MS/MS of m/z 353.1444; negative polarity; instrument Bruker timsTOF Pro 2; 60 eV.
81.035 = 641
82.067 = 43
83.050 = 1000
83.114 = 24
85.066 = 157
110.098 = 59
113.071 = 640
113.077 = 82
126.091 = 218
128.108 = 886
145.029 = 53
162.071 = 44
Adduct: [M-H]-
Neutral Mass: 354.1510
Formula: C18H24ClFN2O2
Fragments: 128.108 C7H14NO-; 126.091 C7H12NO-; 113.071 C5H9N2O-; 83.050 C5H7O-; 81.035 C5H5O-
Smiles: CN(CC1(O)CCCC1)C(=O)NC1CC(c2ccc(F)c(Cl)c2)C1
